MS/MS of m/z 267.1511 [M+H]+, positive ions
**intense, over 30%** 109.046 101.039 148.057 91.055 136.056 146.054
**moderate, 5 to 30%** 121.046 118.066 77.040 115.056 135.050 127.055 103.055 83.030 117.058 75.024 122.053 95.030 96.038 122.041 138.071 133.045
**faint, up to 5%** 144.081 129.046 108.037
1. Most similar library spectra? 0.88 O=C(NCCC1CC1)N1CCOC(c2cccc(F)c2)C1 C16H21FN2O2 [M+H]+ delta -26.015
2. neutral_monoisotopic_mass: 266.1431
3. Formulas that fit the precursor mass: C16H23ClO (+0.3 ppm), C11H20F2N2O3 (-1.4 ppm), C14H19FN2O2 (+2.9 ppm); 13 CHNOPSFCl formulas within 10 ppm
4. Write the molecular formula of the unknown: C14H19FN2O2
5. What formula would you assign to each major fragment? 148.057 C9H7FN+; 136.056 C8H7FN+; 109.046 C7H6F+
6. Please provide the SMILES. CC(C)NC(=O)N1CCOC(c2cccc(F)c2)C1
7. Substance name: 2-(3-fluorophenyl)-N-(propan-2-yl)morpholine-4-carboxamide
8. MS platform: Bruker timsTOF Pro 2
9. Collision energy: 60 eV
10. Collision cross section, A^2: 163.7
